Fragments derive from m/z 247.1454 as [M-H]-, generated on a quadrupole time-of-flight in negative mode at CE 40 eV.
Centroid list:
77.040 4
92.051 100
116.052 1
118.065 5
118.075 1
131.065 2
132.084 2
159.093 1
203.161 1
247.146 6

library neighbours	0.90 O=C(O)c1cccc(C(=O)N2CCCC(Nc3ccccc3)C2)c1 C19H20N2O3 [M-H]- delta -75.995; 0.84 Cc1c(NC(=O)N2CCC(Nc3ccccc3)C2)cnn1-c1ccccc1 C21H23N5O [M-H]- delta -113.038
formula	C14H20N2O2
smiles	CCC(C(=O)O)N1CCC(Nc2ccccc2)C1
